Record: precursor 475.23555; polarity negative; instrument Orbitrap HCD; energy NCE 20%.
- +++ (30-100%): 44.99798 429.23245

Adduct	[M+HCOO]-
Candidate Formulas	C19H30N10S (-0.5 ppm), C26H30N4O2 (+1.1 ppm), C19H36F2O8 (-1.1 ppm); 48 CHNOPSFCl formulas within 5 ppm
Formula	C26H30N4O2
Smiles	NC(=O)C1CCCN(c2ccc(C(=O)N3CCC(c4cc5ccccc5[nH]4)CC3)cc2)C1
